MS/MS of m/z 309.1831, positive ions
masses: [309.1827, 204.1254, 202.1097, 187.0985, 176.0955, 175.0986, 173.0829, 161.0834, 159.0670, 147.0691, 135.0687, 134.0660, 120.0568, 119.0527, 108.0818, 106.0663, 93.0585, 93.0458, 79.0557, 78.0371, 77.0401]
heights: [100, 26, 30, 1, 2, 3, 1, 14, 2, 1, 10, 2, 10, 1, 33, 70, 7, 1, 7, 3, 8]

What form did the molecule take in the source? [M+H]+
What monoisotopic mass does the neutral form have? 308.1749
State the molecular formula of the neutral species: C17H20N6
Major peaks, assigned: 204.1254 C10H14N5+; 202.1097 C10H12N5+; 161.0834 C8H9N4+; 108.0818 C7H10N+; 106.0663 C7H8N+
How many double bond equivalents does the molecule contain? 11
In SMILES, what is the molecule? Cc1ncccc1CN1CCC(Nc2ccc3nccn3n2)C1
MS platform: Bruker timsTOF Pro 2
Which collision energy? 20/40/60 eV combined
CCS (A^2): 178.5
